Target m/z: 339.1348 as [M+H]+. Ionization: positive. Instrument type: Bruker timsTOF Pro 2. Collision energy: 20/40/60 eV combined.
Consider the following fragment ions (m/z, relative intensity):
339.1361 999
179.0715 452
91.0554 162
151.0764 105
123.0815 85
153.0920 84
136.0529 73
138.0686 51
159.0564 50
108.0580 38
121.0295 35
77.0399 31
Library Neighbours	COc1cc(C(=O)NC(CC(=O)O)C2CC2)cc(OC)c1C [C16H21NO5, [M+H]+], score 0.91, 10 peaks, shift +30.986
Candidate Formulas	C19H18N2O4 (+2.6 ppm), C14H24F2N2OS2 (-6.8 ppm), C18H21F2O2P (+8.3 ppm); 70 CHNOPSFCl formulas within 10 ppm
Formula	C19H18N2O4
Groups	amide; methoxy; benzene ring
Smiles	COc1cc(C(=O)Nc2ccc(-c3cnco3)cc2)cc(OC)c1C
